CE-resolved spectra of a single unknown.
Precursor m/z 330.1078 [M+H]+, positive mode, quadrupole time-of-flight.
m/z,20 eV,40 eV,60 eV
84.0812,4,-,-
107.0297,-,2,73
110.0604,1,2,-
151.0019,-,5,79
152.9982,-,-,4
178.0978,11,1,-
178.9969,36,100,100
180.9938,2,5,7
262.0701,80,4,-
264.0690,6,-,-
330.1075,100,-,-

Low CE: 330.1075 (C17H17FN3OS+) most intense. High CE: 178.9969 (C9H4FOS+) most intense.
Major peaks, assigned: 262.0701 C14H13FNOS+, 178.9969 C9H4FOS+, 178.0978 C9H12N3O+, 151.0019 C8H4FS+. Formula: C17H16FN3OS. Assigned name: 1-(5-fluoro-1-benzothiophene-2-carbonyl)-3-(1H-pyrazol-1-yl)piperidine. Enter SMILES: O=C(c1cc2cc(F)ccc2s1)N1CCCC(n2cccn2)C1.
